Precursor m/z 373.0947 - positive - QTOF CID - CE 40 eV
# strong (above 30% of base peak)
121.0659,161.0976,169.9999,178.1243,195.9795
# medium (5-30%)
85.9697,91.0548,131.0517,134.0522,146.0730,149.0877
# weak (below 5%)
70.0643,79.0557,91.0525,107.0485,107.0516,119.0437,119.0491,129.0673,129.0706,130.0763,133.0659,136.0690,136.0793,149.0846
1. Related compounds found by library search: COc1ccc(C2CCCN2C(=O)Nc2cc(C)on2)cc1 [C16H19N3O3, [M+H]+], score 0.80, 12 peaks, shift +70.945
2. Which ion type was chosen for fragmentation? [M+H]+
3. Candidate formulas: C14H22F2O5S2 (-0.7 ppm), C15H15F3N4O2S (+1.7 ppm), C17H13F5N2O2 (-6.2 ppm), C22H19Cl2F (+7.1 ppm), C12H20O13 (-8.0 ppm); 155 CHNOPSFCl formulas within 10 ppm
4. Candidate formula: C15H15F3N4O2S
5. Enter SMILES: COc1ccc(C(NC(=O)Nc2nnc(C(F)(F)F)s2)C2CC2)cc1
